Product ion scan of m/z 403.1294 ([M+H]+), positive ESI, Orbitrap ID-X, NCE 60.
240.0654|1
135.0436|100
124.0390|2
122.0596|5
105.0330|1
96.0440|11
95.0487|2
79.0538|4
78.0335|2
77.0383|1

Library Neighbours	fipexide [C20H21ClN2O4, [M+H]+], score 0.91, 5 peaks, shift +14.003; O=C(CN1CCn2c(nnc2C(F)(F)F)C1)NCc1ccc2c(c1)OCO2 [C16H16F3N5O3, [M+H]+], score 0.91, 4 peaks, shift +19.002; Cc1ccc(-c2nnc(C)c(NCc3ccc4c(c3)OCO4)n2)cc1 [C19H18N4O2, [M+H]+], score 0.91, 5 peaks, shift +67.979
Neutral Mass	402.1216
Formula	C23H18N2O5
Precursor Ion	C23H19N2O5+
Fragments	135.0436 C8H7O2+; 122.0596 C7H8NO+; 79.0538 C6H7+
Smiles	O=C(CC1(O)C(=O)N(Cc2ccc3c(c2)OCO3)c2ccccc21)c1ccccn1
